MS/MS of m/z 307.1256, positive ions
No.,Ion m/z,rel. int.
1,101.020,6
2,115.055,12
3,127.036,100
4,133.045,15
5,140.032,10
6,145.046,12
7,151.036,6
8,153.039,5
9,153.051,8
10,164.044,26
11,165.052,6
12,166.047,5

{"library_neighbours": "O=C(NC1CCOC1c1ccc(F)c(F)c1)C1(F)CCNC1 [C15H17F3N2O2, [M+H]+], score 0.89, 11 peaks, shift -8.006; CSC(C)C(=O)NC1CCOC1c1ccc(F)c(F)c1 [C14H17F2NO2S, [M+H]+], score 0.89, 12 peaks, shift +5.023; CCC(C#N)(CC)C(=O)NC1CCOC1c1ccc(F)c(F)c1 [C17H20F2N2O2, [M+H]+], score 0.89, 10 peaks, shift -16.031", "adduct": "[M+H]+", "formula": "C16H16F2N2O2", "precursor_ion": "C16H17F2N2O2+", "groups": "amide, nitrile, benzene ring, aryl fluoride", "smiles": "N#CC1(CC(=O)NC2CCOC2c2ccc(F)c(F)c2)CC1", "name": "rac-2-(1-cyanocyclopropyl)-N-[(2R,3S)-2-(3,4-difluorophenyl)oxolan-3-yl]acetamide", "instrument": "Bruker timsTOF Pro 2", "collision_energy": "60 eV", "ccs": "170.8"}
